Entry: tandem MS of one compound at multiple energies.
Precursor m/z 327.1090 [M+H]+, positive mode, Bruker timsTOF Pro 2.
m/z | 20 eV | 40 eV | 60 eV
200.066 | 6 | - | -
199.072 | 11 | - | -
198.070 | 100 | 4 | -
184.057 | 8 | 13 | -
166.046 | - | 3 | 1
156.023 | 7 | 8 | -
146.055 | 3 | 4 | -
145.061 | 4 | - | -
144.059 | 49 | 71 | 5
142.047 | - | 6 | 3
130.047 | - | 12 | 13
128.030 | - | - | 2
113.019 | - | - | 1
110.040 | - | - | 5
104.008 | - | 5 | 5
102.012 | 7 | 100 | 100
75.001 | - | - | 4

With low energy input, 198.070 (C8H12N3OS+) is the prominent product ion; with high energy input, 102.012 (C2H4N3S+) is.
Fragments	198.070 C8H12N3OS+, 184.057 C9H8F2NO+, 144.059 C5H10N3S+, 130.047 C6H6F2N+, 102.012 C2H4N3S+
Formula	C14H16F2N4OS
Smiles	CC(C)n1cnnc1SCCC(=O)Nc1cc(F)cc(F)c1
